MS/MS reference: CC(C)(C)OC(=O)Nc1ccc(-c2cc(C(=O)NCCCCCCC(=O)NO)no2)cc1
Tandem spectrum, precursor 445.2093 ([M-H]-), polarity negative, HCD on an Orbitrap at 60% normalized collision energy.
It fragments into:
masses = [185.0356, 159.0565, 158.0488, 143.0252, 141.0459, 117.0459, 116.0506, 92.0506, 92.0142, 65.9984, 57.0343];
heights = [45, 100, 4, 16, 6, 32, 4, 16, 2, 68, 2];
